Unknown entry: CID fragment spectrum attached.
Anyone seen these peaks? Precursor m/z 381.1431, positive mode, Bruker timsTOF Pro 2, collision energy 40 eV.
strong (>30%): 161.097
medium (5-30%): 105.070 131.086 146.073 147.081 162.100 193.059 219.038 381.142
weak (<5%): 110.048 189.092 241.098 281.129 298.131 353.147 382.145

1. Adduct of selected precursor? [M+H]+
2. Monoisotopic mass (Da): 380.1348
3. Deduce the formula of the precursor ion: C19H20F3N2O3+
4. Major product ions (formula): 219.038 C8H6F3N2O2+, 161.097 C11H13O+, 147.081 C10H11O+, 146.073 C10H10O+, 105.070 C8H9+
5. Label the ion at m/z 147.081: C10H11O+
6. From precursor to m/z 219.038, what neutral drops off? C11H14O
7. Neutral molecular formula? C19H19F3N2O3
8. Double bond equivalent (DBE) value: 10
9. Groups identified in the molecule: amide, methoxy, benzene ring, pyridine, trifluoromethyl
10. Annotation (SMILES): COc1cc(C2(C(=O)Nc3ccc(OCC(F)(F)F)nc3)CC2)ccc1C
